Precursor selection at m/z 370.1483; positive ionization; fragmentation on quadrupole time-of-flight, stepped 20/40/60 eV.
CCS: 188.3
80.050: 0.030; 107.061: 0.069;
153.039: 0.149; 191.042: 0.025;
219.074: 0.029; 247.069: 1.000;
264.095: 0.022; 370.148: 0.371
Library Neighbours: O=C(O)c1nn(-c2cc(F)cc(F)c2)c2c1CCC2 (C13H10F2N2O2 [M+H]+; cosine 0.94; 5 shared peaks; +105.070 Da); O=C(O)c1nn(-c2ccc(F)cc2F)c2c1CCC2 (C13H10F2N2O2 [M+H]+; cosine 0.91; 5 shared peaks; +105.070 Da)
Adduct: [M+H]+
Formula: C19H17F2N5O
Smiles: O=C(c1nn(-c2ccc(F)c(F)c2)c2c1CCC2)N1CCc2[nH]ncc2C1
Name: 1-(3,4-difluorophenyl)-3-{1H,4H,5H,6H,7H-pyrazolo[4,3-c]pyridine-5-carbonyl}-1H,4H,5H,6H-cyclopenta[c]pyrazole
